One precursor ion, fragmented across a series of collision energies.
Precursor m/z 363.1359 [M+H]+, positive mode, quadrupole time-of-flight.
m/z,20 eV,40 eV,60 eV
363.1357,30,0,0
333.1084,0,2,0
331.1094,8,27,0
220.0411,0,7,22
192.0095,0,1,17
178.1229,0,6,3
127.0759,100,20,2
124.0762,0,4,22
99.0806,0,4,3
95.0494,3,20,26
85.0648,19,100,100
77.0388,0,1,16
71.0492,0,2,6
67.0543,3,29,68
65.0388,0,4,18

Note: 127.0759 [C7H11O2+] is the top peak at low CE, replaced by 85.0648 [C5H9O+] once the energy is high.
1. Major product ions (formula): 331.1094 C15H18F3N2OS+; 220.0411 C9H9F3NS+; 192.0095 C7H5F3NS+; 127.0759 C7H11O2+; 124.0762 C7H10NO+; 95.0494 C6H7O+; 85.0648 C5H9O+; 77.0388 C6H5+
2. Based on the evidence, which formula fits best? C16H21F3N2O2S
3. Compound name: 1-[1-(2-methoxyethyl)cyclopropanecarbonyl]-4-[4-(trifluoromethyl)-1,3-thiazol-2-yl]piperidine
4. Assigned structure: COCCC1(C(=O)N2CCC(c3nc(C(F)(F)F)cs3)CC2)CC1
